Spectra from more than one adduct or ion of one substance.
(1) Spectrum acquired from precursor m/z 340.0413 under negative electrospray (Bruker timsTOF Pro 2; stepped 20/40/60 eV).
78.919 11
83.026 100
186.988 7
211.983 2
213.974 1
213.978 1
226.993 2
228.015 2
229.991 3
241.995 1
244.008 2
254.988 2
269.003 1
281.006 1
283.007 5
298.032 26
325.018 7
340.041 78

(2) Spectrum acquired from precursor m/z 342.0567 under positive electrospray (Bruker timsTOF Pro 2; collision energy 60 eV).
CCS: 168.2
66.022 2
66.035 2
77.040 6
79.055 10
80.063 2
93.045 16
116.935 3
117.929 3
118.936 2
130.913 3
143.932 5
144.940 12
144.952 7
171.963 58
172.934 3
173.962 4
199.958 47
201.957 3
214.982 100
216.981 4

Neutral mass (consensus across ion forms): 341.0486 from 340.0413 as [M-H]-; 341.0494 from 342.0567 as [M+H]+
- Which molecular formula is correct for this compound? C12H16BrN5O2
- What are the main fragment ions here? from the [M+H]+ precursor, 214.982 C7H8BrN2O+; 172.934 C4H2BrN2O+; 171.963 C5H5BrN2+; 144.940 C3H2BrN2+; 143.932 C3HBrN2+
- Elucidated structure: Cc1nc(CN(C)C(=O)c2[nH]nc(C(C)C)c2Br)no1
